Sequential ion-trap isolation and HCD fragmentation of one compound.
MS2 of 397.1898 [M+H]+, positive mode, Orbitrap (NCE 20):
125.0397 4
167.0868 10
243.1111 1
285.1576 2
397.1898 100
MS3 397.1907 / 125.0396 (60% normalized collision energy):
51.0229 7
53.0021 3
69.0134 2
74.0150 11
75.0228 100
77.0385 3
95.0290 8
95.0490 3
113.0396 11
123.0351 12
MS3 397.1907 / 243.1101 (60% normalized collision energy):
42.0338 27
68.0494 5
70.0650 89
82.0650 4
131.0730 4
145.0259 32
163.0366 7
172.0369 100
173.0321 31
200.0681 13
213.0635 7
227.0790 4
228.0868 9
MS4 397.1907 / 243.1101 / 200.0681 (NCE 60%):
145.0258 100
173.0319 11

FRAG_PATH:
C21H25F4N2O+, minus C14H19F3N2 gives C7H6FO+
C21H25F4N2O+, minus C9H11FO gives C12H14F3N2+, minus C2H5N gives C10H9F3N+
Q: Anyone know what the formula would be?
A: C21H24F4N2O
Q: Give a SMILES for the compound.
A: Fc1ccc(OCCCCN2CCN(c3cccc(C(F)(F)F)c3)CC2)cc1
